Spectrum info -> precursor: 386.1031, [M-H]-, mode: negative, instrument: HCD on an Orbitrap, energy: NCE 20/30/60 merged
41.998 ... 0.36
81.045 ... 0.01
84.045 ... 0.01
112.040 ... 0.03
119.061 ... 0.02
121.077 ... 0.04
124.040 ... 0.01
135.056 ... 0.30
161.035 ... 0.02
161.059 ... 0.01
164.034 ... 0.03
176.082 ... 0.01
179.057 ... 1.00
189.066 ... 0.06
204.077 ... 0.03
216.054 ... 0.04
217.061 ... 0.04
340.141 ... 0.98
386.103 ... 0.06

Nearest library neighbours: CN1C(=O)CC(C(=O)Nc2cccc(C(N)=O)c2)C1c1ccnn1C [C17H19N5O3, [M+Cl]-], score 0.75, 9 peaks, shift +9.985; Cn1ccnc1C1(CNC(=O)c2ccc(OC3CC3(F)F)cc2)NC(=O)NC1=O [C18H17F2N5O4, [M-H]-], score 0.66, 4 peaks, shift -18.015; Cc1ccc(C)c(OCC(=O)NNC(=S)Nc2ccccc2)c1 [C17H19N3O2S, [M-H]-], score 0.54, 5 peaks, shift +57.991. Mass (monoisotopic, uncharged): 387.1098. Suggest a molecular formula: C18H18ClN5O3. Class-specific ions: 41.998 = cyanate. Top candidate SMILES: Cn1ccnc1C1(CNC(=O)C2CC2c2ccc(Cl)cc2)NC(=O)NC1=O.
